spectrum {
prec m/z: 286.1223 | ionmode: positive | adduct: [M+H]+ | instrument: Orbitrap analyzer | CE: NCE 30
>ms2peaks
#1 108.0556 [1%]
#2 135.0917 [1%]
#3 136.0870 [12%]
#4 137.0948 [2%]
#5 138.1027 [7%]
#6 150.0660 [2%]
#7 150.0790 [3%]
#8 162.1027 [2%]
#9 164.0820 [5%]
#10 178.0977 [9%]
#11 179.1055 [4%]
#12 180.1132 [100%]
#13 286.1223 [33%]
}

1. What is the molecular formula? C12H19N3O3S
2. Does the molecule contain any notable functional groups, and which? amide, sulfone, pyrazole
3. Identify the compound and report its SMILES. CC(C)S(=O)(=O)CC(=O)Nc1c2c(nn1C)CCC2
